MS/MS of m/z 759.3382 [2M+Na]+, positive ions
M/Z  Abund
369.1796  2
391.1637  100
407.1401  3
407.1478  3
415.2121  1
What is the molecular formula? C21H24N2O4. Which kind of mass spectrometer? Bruker timsTOF Pro 2. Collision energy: 20 eV. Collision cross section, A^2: 262.4.
